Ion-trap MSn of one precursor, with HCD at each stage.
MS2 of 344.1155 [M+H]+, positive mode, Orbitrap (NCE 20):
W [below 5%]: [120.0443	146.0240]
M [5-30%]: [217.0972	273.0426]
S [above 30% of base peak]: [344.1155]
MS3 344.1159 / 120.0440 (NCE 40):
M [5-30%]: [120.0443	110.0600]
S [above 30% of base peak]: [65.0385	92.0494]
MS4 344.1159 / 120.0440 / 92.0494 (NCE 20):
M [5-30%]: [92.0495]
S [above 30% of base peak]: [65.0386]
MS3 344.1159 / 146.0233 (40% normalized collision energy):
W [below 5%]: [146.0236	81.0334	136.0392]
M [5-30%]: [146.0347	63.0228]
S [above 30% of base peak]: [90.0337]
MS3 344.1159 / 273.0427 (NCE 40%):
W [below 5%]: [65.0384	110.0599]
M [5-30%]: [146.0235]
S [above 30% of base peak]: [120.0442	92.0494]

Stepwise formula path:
C18H19ClN3O2+, minus C11H13ClN2O gives C7H6NO+, minus CO gives C6H6N+
C18H19ClN3O2+, minus C10H15ClN2 gives C8H4NO2+
C18H19ClN3O2+, minus C4H9N gives C14H10ClN2O2+
1. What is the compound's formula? C18H18ClN3O2
2. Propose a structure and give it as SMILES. O=C(Nc1ccc(C(=O)N2CCCC2)cc1)Nc1cccc(Cl)c1
